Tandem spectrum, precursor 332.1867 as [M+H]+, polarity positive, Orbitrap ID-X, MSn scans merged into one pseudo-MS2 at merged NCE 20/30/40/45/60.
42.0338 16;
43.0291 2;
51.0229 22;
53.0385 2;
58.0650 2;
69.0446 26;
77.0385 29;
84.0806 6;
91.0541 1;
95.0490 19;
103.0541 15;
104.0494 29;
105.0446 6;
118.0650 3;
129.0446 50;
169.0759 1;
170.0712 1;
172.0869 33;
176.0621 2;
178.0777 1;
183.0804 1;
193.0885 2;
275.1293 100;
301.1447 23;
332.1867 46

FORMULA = C20H21N5
FRAGMENTS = 301.1447 C19H17N4+; 275.1293 C17H15N4+; 84.0806 C5H10N+; 77.0385 C6H5+; 69.0446 C3H5N2+; 51.0229 C4H3+; 42.0338 C2H4N+
RDBE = 13
GROUPS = tertiary amine; benzene ring; piperazine
SMILES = CN1CCN(c2nnc(-c3ccccc3)c(-c3ccccc3)n2)CC1
